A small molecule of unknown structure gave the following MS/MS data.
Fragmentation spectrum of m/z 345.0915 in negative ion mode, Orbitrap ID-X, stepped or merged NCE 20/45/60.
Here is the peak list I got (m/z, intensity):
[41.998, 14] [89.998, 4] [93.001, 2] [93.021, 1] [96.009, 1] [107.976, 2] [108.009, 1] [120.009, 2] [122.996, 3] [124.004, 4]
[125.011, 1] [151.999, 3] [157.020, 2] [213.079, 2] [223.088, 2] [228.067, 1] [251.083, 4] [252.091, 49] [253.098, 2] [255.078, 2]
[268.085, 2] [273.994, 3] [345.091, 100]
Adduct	[M-H]-
Formula	C17H18N2O4S
Smiles	C1Cc2ccccc2N(C(=O)c2cc(S(=O)(=O)CC)c[nH]c2=O)C1
